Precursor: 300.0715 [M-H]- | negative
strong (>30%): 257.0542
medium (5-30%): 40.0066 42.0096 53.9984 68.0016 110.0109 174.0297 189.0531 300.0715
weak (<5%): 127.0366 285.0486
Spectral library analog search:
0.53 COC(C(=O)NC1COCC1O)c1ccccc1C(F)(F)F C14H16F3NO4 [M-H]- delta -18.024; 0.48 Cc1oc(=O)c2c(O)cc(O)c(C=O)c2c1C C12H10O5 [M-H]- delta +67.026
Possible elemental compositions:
C11H10F3N5O2 (+0.4 ppm), C6H11ClF3N9 (+3.2 ppm), C15H18Cl2FN (-4.2 ppm); 22 CHNOPSFCl formulas within 5 ppm
Molecular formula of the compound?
C11H10F3N5O2
Canonical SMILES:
COC(C(=O)Nc1nn[nH]n1)c1ccccc1C(F)(F)F
Instrument:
Orbitrap ID-X, MSn scans merged into one pseudo-MS2
CE:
NCE 20/30/40/60 merged
